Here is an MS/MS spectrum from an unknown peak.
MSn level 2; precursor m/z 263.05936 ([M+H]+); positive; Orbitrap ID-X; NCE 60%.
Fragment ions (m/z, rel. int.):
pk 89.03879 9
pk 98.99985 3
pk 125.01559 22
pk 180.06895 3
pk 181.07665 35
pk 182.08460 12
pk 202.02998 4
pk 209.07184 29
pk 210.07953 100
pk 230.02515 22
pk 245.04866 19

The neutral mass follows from [M+H]+ as 263.05936 - 1.0073 = 262.0521 Da.
Exam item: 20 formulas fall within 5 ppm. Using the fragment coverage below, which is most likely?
C8H8F2N4O4 +2.8 ppm, 19%
C5H13Cl2FN6O +3.4 ppm, 67%
C10H14O6S +3.7 ppm, 21%
C13H11ClN2O2 +4.5 ppm, 89%
Only C13H11ClN2O2 explains m/z 181.07665, assigning it to C12H9N2+; C5H13Cl2FN6O does not.
Fragment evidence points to C13H11ClN2O2; deviation +4.5 ppm, 9 rings plus double bonds.
MS2 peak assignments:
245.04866 C13H10ClN2O+, loss of water (H2O)
230.02515 C12H7ClN2O+, loss of CH5O
210.07953 C13H10N2O+, loss of ClH2O
209.07184 C13H9N2O+, loss of ClH3O
182.08460 C12H10N2+, loss of CH2ClO2
181.07665 C12H9N2+, loss of CH3ClO2
125.01559 C7H6Cl+, loss of C6H6N2O2; chlorobenzyl
Ontology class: Pyridines and derivatives / Pyridinecarboxylic acids and derivatives
Solution: Clonixin (C13H11ClN2O2), SMILES Cc1c(Cl)cccc1Nc1ncccc1C(=O)O.
